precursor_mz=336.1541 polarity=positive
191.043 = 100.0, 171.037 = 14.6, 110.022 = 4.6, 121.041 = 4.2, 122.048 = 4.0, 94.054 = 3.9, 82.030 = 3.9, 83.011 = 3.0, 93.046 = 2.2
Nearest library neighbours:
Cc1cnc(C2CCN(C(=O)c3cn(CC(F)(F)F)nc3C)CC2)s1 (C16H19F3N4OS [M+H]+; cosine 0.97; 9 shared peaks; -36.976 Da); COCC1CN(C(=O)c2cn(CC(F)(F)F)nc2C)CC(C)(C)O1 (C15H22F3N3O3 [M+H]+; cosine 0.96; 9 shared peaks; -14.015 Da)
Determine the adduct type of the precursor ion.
[M+H]+
Anyone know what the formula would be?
C14H20F3N3O3
What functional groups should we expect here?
amide; methoxy; pyrrolidine; pyrazole; trifluoromethyl
Translate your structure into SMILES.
COCC1CC(OC)CN1C(=O)c1cn(CC(F)(F)F)nc1C
Instrument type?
Bruker timsTOF Pro 2
CE:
60 eV
Collision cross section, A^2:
172.1
